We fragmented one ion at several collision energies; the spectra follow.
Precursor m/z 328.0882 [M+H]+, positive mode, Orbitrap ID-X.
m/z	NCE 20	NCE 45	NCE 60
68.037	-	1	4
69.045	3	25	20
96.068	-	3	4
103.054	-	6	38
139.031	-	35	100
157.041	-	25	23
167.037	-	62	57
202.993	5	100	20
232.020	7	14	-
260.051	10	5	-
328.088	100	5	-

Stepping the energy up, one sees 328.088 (C14H19ClN3O2S+) lose its lead to 139.031 (C8H8Cl+).
Fragments: 232.020 C9H11ClNO2S+; 202.993 C8H8ClO2S+; 139.031 C8H8Cl+; 103.054 C8H7+; 69.045 C3H5N2+
Formula: C14H18ClN3O2S
Smiles: c1nccn1CCCNS(=O)(=O)c1cc(C)c(Cl)cc1C
